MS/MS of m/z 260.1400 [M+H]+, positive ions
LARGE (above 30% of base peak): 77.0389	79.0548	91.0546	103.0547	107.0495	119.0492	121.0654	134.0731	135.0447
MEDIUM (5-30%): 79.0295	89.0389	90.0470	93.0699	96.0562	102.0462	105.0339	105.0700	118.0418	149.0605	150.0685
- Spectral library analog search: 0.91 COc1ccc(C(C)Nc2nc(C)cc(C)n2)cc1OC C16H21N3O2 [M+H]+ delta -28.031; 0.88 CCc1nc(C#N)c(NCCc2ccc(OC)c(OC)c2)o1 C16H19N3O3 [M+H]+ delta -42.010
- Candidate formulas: C7H17N9S (-0.2 ppm), C6H19ClFN7O (+1.4 ppm), C14H17N3O2 (+2.5 ppm), C9H18ClN7 (+5.8 ppm), C7H14FN9O (+8.4 ppm); 12 CHNOPSFCl formulas within 10 ppm
- Formula: C14H17N3O2
- Any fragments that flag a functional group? 91.0546 = benzyl/tropylium, 77.0389 = phenyl
- Top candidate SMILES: COc1ccc(C(C)Nc2ncccn2)cc1OC
- Instrument: Bruker timsTOF Pro 2
- Collision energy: 60 eV
- CCS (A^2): 158.7
